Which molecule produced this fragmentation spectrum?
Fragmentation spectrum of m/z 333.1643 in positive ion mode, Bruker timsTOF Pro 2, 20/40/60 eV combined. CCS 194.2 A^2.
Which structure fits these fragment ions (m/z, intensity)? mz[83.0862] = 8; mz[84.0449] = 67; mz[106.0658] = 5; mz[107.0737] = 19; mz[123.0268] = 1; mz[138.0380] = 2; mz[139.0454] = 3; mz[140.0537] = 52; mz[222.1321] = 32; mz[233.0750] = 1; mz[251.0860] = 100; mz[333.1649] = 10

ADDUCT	[M+H]+
FORMULA	C18H24N2O2S
GROUPS	amide; lactam; thioether; benzene ring
SMILES	Cc1cc(SC2CCCCC2)ccc1NC(=O)C1CCC(=O)N1
